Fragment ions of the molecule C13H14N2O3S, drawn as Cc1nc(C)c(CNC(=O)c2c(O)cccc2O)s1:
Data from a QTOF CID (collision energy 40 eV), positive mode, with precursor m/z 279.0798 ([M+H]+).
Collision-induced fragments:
m/z 73.0105 : 5%; 114.0375 : 98% (C5H8NS+); 116.0331 : 4%; 126.0376 : 31% (C6H8NS+); 137.0234 : 7% (C7H5O3+); 143.0642 : 100% (C6H11N2S+); 145.0600 : 4%
CCS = 165.6
